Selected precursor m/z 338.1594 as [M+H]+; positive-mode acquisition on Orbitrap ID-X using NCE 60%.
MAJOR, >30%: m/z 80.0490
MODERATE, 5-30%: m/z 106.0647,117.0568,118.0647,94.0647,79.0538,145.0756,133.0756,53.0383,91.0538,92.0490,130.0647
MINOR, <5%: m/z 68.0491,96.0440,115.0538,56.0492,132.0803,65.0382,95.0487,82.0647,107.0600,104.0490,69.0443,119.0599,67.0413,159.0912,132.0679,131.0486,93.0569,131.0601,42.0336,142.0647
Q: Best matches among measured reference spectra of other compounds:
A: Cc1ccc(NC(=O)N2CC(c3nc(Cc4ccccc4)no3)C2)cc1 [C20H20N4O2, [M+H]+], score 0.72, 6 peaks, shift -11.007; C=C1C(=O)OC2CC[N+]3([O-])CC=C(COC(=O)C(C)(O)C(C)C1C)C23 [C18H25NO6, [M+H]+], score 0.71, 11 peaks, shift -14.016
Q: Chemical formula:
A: C18H19N5O2
Q: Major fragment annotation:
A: 145.0756 C9H9N2+, 133.0756 C8H9N2+, 91.0538 C7H7+, 80.0490 C5H6N+, 79.0538 C6H7+
Q: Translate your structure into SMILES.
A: O=C(Cn1cccc1)N1CC(n2cc(COc3ccccc3)nn2)C1
